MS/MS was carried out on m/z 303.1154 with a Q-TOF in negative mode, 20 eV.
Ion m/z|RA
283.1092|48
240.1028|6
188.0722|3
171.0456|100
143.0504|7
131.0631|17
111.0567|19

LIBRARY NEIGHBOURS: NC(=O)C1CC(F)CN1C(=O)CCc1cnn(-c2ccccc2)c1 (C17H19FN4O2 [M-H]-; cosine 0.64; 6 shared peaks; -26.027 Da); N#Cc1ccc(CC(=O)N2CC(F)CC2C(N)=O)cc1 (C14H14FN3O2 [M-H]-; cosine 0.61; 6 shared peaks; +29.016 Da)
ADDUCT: [M-H]-
CANDIDATE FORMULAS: C8H19ClF2N6O2 (+0.2 ppm), C16H17FN2O3 (+1.2 ppm), C11H18ClFN6O (+4.0 ppm), C11H17F5N2O2 (+5.5 ppm), C7H22FN6O2PS (-6.5 ppm); 45 CHNOPSFCl formulas within 10 ppm
FORMULA: C16H17FN2O3
FRAGMENTS: 283.1092 C16H15N2O3-; 171.0456 C11H7O2-; 143.0504 C10H7O-; 131.0631 C5H8FN2O-; 111.0567 C5H7N2O-
NEUTRAL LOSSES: FH (hydrogen fluoride) to 283.1092
SMILES: c1(CC(=O)N2CC(F)CC2C(N)=O)c(C)oc2ccccc12
